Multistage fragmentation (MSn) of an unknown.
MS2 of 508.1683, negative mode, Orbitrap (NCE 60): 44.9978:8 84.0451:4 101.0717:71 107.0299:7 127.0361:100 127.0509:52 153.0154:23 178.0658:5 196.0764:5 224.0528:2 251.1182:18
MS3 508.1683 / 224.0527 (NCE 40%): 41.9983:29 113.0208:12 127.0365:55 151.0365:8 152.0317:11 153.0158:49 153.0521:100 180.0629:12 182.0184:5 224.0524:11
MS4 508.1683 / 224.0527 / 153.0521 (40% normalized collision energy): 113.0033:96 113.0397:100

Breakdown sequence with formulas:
C27H24F2N3O5-, minus C16H16N2O3 gives C11H8F2NO2-
- What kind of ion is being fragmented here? [M+HCOO]-
- So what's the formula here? C26H23F2N3O3
- Enter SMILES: CC(NC(=O)Cc1cc(F)cc(F)c1)C(=O)NC1C(=O)N(C)c2ccccc2-c2ccccc21
